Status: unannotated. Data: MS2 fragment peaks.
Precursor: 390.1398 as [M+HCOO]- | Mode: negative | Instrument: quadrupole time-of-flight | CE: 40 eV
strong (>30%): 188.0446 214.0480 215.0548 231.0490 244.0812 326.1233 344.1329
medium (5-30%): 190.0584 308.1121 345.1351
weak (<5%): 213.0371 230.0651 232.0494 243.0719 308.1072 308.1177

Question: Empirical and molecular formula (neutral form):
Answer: C14H18F3N5O2
Question: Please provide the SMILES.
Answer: Cc1c(N2CCCC(O)(CO)C2)nn2c(C(F)(F)F)nnc2c1C
Question: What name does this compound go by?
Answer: 1-[7,8-dimethyl-3-(trifluoromethyl)-[1,2,4]triazolo[4,3-b]pyridazin-6-yl]-3-(hydroxymethyl)piperidin-3-ol
